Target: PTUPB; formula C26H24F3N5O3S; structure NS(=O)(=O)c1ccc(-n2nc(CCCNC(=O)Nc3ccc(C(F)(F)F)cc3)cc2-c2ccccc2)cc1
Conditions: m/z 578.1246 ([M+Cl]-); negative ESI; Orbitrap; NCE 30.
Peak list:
160.0379 <50>
381.0432 <2>
381.1013 <100>
502.1333 <27>
542.1470 <6>
